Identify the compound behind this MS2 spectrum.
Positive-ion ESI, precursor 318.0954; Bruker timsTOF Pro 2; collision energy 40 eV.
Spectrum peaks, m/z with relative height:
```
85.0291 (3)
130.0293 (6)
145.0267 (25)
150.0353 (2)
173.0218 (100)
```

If [M+H]+ is correct, the neutral compound is 318.0954 - 1.0073 = 317.0881 Da.
Mass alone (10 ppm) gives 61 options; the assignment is C14H14F3NO4, error +2.0 ppm, RDBE 7.
Peak-by-peak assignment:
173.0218 C8H4F3O+, loss of C6H11NO3
145.0267 C7H4F3+, loss of C7H11NO4
130.0293 C8H4NO+, loss of C6H11F3O3
Verdict: O=C(O)CC1CN(C(=O)c2ccccc2C(F)(F)F)CCO1 (formula C14H14F3NO4).
